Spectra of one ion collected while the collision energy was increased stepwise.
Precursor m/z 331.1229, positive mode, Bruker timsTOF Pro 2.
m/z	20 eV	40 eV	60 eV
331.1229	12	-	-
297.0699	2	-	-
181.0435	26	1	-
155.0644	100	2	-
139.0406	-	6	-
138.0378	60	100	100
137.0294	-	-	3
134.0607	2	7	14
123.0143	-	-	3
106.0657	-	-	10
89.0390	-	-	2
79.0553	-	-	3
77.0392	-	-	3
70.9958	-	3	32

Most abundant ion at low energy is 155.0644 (C7H11N2S+); at high energy it is 138.0378 (C7H8NS+).
Which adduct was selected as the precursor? [M+H]+. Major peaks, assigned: 181.0435 C8H9N2OS+; 155.0644 C7H11N2S+; 138.0378 C7H8NS+; 134.0607 C8H8NO+. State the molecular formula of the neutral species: C16H18N4O2S. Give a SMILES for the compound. NC(=O)c1cccc(CNC(=O)NCc2csc(C3CC3)n2)c1.
